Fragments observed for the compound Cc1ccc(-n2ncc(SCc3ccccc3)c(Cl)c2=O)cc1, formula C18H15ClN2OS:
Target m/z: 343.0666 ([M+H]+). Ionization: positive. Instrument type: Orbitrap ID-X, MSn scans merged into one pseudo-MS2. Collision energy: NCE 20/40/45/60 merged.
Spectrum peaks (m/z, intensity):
41.0386 25
51.0229 54
63.0228 48
65.0384 457
91.0539 999
343.0659 390
